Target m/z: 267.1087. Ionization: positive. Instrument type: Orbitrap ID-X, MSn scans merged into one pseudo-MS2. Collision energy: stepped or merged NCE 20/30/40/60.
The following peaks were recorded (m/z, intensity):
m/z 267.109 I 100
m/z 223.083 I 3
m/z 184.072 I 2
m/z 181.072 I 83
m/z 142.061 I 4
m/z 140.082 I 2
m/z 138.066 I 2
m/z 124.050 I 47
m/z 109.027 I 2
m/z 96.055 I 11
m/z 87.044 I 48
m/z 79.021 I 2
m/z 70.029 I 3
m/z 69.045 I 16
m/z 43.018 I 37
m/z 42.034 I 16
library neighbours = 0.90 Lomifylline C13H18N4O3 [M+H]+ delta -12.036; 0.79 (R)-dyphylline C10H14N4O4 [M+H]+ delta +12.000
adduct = [M+H]+
formula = C11H14N4O4
precursor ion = C11H15N4O4+
rdbe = 7
smiles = Cn1c(=O)c2c(ncn2CC2OCCO2)n(C)c1=O
name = Doxofylline
